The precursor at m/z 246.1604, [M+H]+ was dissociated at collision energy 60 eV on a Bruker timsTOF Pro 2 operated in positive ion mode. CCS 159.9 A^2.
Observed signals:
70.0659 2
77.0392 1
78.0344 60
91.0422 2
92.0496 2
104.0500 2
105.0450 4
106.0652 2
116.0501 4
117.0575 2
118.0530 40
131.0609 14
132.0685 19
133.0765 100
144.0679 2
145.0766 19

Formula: C14H19N3O
Smiles: Cc1nc2ccccn2c1CNC1CCOCC1
